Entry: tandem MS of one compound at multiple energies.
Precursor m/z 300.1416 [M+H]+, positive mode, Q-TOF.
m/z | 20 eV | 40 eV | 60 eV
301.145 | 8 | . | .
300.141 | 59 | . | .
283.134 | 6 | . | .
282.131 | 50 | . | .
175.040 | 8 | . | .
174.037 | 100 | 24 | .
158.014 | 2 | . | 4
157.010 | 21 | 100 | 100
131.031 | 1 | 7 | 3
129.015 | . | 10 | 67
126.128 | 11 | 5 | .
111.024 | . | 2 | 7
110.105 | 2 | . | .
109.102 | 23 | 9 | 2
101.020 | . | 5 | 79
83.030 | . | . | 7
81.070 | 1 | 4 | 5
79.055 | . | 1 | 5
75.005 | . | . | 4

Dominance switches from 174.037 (C7H6F2NO2+) to 157.010 (C7H3F2O2+) across the collision energy range.
FORMULA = C15H19F2NO3
SMILES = O=C(NC1CCCCCC1CO)c1cc(F)c(O)c(F)c1
